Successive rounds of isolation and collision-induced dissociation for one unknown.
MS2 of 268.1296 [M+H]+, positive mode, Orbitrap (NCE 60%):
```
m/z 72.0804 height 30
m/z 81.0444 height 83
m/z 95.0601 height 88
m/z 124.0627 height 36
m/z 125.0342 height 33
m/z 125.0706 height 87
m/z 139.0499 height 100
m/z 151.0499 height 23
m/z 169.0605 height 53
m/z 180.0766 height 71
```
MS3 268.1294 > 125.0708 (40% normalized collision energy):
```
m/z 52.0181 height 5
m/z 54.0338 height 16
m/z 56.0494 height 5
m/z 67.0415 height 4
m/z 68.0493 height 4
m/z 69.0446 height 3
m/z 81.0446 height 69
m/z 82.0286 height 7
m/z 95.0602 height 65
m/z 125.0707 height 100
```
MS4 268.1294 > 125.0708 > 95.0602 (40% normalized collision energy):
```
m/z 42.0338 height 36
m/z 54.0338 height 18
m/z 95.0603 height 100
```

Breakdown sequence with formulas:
C12H18N3O4+ -(C6H9NO3)-> C6H9N2O+ -(CH2O)-> C5H7N2+
{"formula": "C12H17N3O4", "smiles": "CCCN(CC(=O)O)C(=O)c1cnc2n1CCOC2"}
